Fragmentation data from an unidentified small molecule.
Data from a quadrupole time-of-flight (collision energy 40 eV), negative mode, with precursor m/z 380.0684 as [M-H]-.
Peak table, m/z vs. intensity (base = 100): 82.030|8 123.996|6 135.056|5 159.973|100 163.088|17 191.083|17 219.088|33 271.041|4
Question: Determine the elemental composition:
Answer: C16H17Cl2N5O2
Question: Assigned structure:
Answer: Cc1n[nH]nc1C(=O)N1CCCCC1C(=O)Nc1ccc(Cl)cc1Cl
